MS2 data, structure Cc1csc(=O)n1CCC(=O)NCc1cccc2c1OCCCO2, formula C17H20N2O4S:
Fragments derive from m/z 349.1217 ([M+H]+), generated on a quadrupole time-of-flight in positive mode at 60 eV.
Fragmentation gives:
65.0382	4	C5H5+
77.0386	48	C6H5+
79.0540	30	C6H7+
91.0544	17	C7H7+
93.0340	3	C6H5O+
94.0415	3	C6H6O+
95.0491	7	C6H7O+
100.0220	5	C4H6NS+
105.0338	19	C7H5O+
105.0702	3	C8H9+
107.0495	20	C7H7O+
107.0858	4	C8H11+
115.0544	13	C9H7+
116.0166	20	C4H6NOS+
117.0700	11	C9H9+
122.0370	5	C7H6O2+
123.0443	18	C7H7O2+
135.0444	100	C8H7O2+
148.0521	3	C9H8O2+
163.0753	19	C10H11O2+
CCS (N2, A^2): 183.3
